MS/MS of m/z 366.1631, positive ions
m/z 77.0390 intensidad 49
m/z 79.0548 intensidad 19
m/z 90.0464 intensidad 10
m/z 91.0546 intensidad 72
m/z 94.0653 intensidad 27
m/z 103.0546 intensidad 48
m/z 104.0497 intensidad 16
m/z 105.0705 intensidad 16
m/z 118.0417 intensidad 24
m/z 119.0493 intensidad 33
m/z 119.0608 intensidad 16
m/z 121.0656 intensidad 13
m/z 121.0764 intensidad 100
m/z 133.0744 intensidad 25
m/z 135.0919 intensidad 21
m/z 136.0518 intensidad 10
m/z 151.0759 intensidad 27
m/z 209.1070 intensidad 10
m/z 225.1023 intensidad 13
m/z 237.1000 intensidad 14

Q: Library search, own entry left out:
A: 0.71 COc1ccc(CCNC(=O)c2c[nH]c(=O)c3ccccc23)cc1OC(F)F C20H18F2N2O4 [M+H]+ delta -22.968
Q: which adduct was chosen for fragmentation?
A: [M+H]+
Q: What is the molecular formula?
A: C18H21F2N3O3
Q: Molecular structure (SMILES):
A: COc1ccc(CCNC(=O)C2CCCc3[nH]ncc32)cc1OC(F)F
Q: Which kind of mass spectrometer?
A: Bruker timsTOF Pro 2
Q: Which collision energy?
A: 60 eV
Q: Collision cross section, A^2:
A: 175.1
